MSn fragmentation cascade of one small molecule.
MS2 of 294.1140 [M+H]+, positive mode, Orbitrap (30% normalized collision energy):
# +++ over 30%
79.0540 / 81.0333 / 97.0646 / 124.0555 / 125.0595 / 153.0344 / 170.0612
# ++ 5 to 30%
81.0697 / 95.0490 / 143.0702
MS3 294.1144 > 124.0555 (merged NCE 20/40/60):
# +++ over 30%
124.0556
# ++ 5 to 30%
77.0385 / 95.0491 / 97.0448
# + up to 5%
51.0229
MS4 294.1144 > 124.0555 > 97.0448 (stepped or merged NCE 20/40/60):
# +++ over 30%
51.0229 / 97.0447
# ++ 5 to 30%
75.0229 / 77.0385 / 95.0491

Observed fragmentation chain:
C15H17FNO4+ -(C8H10O4)-> C7H7FN+ -(CHN)-> C6H6F+
FORMULA: C15H16FNO4
SMILES: O=C(O)C(NC(=O)C1CC2CCC1O2)c1ccccc1F
